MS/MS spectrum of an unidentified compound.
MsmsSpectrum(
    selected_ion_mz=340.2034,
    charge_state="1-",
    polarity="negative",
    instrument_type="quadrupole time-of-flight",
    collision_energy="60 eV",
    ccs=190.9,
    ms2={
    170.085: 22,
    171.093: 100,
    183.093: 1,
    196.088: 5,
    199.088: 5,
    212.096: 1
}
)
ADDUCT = [M-H]-
FRAGMENTS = 196.088 C12H10N3-, 171.093 C11H11N2-, 170.085 C11H10N2-
FORMULA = C20H27N3O2
NAME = 2,2,6,6-tetramethyl-4-[5-methyl-2-(3-methylphenyl)-1H-imidazole-4-carbonyl]morpholine
SMILES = c1(-c2nc(C(=O)N3CC(C)(C)OC(C)(C)C3)c(C)[nH]2)cccc(C)c1
